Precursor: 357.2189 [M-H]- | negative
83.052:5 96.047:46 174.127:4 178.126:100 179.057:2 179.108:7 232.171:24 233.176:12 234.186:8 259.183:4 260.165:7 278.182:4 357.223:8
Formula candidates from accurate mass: C21H30N2O3 (+1.5 ppm), C18H34ClF3O (+3.2 ppm), C15H31N6O2P (+4.4 ppm); 29 CHNOPSFCl formulas within 10 ppm
Based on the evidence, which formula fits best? C21H30N2O3
Assign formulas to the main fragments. 260.165 C16H22NO2-, 259.183 C16H23N2O-, 234.186 C15H24NO-, 232.171 C15H22NO-, 96.047 C5H6NO-, 83.052 C5H7O-
Calc. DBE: 8
Suggested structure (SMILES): CC(C)C(NC(=O)C12CC3CC(CC(C3)C1)C2)C(=O)NCc1ccoc1
Annotated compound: 2-[(adamantan-1-yl)formamido]-N-[(furan-3-yl)methyl]-3-methylbutanamide
Instrument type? Bruker timsTOF Pro 2
CE: 60 eV
Collision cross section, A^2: 192.3
